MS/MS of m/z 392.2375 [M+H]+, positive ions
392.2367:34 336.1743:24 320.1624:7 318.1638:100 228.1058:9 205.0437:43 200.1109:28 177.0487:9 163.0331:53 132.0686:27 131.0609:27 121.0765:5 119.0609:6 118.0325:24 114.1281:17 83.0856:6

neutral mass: 391.2293
formula: C21H33N3O2S
precursor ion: C21H34N3O2S+
groups: amide, aniline nitrogen, thioether, benzene ring
smiles: CN(C(=O)CSCC(=O)Nc1ccccc1NC(C)(C)C)C1CCCCC1
instrument: Bruker timsTOF Pro 2
collision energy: stepped 20/40/60 eV
ccs: 199.8
